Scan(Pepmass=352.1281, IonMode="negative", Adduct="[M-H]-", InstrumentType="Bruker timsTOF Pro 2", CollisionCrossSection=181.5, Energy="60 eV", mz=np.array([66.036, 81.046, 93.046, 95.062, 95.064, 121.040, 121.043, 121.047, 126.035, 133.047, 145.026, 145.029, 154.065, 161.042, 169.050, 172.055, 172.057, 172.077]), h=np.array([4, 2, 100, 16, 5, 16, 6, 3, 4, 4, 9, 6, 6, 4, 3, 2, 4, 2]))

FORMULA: C17H18F3N3O2
SMILES: C(C(=O)N1CC(O)CC1c1ccccc1C(F)(F)F)c1nc[nH]c1C
